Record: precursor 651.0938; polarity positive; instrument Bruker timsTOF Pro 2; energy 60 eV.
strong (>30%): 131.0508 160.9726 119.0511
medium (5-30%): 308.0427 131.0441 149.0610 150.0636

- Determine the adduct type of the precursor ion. [2M+H]+
- Best-fit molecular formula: C14H15NO4S2
- Inferred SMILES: Cc1ccsc1S(=O)(=O)NCCc1ccc(C(=O)O)cc1
